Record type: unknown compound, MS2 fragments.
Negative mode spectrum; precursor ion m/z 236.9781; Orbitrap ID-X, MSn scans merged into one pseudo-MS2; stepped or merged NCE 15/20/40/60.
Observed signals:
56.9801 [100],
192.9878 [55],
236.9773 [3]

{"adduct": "[M-H]-", "formula": "C11H7ClO2S", "groups": "carboxylic acid; benzene ring; thiophene; aryl chloride", "smiles": "O=C(O)c1ccc(-c2ccc(Cl)cc2)s1", "name": "5-(4-Chlorophenyl)thiophene-2-carboxylic acid"}
